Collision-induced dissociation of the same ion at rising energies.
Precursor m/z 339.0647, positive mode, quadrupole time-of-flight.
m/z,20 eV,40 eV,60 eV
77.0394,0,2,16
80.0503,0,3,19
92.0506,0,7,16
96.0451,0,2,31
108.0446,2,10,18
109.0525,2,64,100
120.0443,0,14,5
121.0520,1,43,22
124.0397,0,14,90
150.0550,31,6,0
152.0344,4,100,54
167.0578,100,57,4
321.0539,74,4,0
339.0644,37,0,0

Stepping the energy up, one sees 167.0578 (C8H9NO3+) lose its lead to 109.0525 (C6H7NO+).
adduct	[M+H]+
fragments	321.0539 C14H13N2O5S+, 167.0578 C8H9NO3+, 152.0344 C7H6NO3+, 150.0550 C8H8NO2+, 124.0397 C6H6NO2+, 121.0520 C7H7NO+, 120.0443 C7H6NO+, 109.0525 C6H7NO+
formula	C14H14N2O6S
smiles	c1c(C(=O)O)ccc(OC)c1NS(=O)(=O)c1ccc(OC)nc1
